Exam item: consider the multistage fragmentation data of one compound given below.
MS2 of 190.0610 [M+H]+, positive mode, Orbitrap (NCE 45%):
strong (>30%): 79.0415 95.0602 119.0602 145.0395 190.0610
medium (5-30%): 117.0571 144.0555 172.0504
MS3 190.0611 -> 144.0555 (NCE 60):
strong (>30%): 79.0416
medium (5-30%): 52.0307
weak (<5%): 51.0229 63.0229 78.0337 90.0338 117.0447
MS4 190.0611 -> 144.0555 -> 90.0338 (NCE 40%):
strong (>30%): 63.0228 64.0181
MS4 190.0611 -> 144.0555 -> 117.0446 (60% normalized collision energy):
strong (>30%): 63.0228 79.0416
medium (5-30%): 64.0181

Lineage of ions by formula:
C9H8N3O2+ -(CH2O2)-> C8H6N3+ -(C2H2N2)-> C6H4N+
C9H8N3O2+ -(CH2O2)-> C8H6N3+ -(CHN)-> C7H5N2+
Best-fit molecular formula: C9H7N3O2
Proposed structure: O=C(O)c1cnn(-c2ccncc2)c1
